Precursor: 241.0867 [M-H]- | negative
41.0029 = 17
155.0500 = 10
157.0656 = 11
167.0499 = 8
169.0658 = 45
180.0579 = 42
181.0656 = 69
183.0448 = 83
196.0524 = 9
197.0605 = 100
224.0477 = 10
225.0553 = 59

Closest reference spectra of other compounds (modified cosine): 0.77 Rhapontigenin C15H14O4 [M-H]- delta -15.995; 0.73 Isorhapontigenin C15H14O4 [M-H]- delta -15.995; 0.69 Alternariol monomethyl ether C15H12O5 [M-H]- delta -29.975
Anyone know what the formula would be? C15H14O3
Annotate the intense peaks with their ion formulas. 225.0553 C14H9O3-, 197.0605 C13H9O2-, 181.0656 C13H9O-, 180.0579 C13H8O-
How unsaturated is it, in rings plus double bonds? 9
To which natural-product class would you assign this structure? Shikimates and Phenylpropanoids; Stilbenoids
Functional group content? phenol, methoxy, benzene ring
Which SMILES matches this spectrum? c1ccc(O)cc1C=Cc1cc(O)cc(OC)c1
Molecule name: Thunalbene
Literature-reported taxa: Pholidota chinensis
Which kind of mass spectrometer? Orbitrap ID-X
Which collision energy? 60% (normalized)
